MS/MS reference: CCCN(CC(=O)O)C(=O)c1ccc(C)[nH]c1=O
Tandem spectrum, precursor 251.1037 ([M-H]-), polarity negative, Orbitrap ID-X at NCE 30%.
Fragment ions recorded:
108.0450 5
116.0712 32
134.0242 3
136.0398 2
152.0347 11
163.0507 4
164.0585 17
165.0664 3
166.0867 4
205.0975 3
207.1132 100
